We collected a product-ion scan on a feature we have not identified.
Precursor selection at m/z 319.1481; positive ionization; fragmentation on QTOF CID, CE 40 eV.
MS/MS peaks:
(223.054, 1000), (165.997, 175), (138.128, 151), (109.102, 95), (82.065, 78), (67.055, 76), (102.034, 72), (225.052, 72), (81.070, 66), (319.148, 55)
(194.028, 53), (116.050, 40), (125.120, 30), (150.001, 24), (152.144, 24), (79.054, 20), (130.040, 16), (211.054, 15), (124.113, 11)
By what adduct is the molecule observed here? [M+H]+. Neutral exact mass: 318.1402. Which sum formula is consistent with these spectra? C17H22N2O2S. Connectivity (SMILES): N#Cc1ccc(S(=O)(=O)CCN2CCC3CCCCC32)cc1.
